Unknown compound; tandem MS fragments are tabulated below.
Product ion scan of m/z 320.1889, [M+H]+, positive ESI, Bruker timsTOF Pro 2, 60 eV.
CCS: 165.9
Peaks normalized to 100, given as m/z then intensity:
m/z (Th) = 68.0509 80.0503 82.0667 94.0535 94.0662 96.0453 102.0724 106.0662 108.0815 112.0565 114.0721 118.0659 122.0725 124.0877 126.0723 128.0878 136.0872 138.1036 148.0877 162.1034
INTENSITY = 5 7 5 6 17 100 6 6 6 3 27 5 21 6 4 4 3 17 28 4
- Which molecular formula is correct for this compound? C16H22FN5O
- Which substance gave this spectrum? N-{[(2S,4S)-4-fluoro-1-[(3-methyl-1,2-oxazol-5-yl)methyl]pyrrolidin-2-yl]methyl}-N,6-dimethylpyrimidin-4-amine
- Canonical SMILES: Cc1cc(N(C)CC2CC(F)CN2Cc2cc(C)no2)ncn1
